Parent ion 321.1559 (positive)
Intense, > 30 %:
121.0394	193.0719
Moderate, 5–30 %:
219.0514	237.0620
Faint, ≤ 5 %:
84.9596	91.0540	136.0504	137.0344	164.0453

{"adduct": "[M+H]+", "neutral_mass": "320.1485", "formula": "C15H20N4O4", "precursor_ion": "C15H21N4O4+", "smiles": "O(CC)c1ccc(-c2noc(CNC(=O)OC(C)(C)C)n2)cn1", "instrument": "Orbitrap ID-X", "collision_energy": "60% (normalized)"}
